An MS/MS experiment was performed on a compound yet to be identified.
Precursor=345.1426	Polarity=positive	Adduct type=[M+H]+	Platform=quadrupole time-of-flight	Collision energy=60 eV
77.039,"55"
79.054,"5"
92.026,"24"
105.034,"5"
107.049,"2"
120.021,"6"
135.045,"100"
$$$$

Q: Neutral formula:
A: C16H19F3N2O3
Q: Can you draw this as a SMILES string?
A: COc1ccccc1C(=O)N1CC(NC(C)=O)CCC1C(F)(F)F
